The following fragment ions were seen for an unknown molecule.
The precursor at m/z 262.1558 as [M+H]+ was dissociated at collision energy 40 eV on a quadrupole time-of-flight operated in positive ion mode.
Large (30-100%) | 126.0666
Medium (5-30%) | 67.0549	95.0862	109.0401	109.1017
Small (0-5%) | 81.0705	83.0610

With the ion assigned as [M+H]+, the free molecule has mass 262.1558 - 1.0073 = 261.1485.
Elemental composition C14H19N3O2 (+3.1 ppm, RDBE 7), picked from 9 formulas within 10 ppm.
Assign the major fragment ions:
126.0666 C5H8N3O+, loss of C9H12O
109.1017 C8H13+, loss of C6H7N3O2
109.0401 C5H5N2O+, loss of C9H15NO
95.0862 C7H11+, loss of C7H9N3O2
67.0549 C5H7+, loss of C9H13N3O2
Substructures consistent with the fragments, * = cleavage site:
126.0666 *Nc1ccn(C)c(=O)n1
109.1017 *CC1CC2CCC1C2
109.0401 *c1ccn(C)c(=O)n1
95.0862 *C1CC2CCC1C2
Confirmed: Cn1ccc(NC(=O)CC2CC3CCC2C3)nc1=O (C14H19N3O2).
